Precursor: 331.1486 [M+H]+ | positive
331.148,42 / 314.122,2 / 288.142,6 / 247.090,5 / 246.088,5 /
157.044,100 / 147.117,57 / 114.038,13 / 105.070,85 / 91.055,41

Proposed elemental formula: C18H22N2O2S. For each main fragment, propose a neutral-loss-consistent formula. 288.142 C17H22NOS+, 157.044 C6H9N2OS+, 147.117 C11H15+, 114.038 C5H8NS+, 91.055 C7H7+. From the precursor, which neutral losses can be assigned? CHNO (isocyanic acid) to 288.142. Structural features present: amide; benzene ring; thiophene. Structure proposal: c1(NC(=O)C(c2ccccc2)C(C)CC)cc(C(N)=O)sc1C. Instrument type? Bruker timsTOF Pro 2. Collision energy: 20 eV. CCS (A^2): 189.2.
